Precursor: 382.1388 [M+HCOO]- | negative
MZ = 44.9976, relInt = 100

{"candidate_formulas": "C17H18F3N3O (+1.2 ppm), C11H20FN5O6 (+2.5 ppm), C14H20ClN7O (-3.5 ppm), C11H23N5O5S (-4.1 ppm), C7H19F4N9S (-4.2 ppm); 25 CHNOPSFCl formulas within 5 ppm", "formula": "C17H18F3N3O", "rdbe": "9", "smiles": "O=C(CCc1ccc(C(F)(F)F)cc1)N1CC(Cn2ccnc2)C1", "name": "1-{3-[(1H-imidazol-1-yl)methyl]azetidin-1-yl}-3-[4-(trifluoromethyl)phenyl]propan-1-one", "instrument": "Orbitrap ID-X", "collision_energy": "NCE 60%"}
